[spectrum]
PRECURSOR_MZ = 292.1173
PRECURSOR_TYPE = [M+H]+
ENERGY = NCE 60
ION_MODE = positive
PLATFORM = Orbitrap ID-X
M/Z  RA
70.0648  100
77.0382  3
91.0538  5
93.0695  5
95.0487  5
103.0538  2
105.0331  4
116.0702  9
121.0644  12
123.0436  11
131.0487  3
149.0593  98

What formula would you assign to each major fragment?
149.0593 C9H9O2+, 123.0436 C7H7O2+, 121.0644 C8H9O+, 116.0702 C5H10NO2+, 70.0648 C4H8N+
Which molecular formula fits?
C15H17NO5
What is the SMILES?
O=C(O)C1CCCN1C(=O)Cc1ccc2c(c1)OCCO2
